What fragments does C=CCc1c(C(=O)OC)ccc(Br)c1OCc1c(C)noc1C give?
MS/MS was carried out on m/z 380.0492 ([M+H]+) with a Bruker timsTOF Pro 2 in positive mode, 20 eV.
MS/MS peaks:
Strong, 30-100%: m/z 110.061,238.971,270.998
Weak, 0-5%: m/z 132.057,210.976,380.049
CCS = 179.4
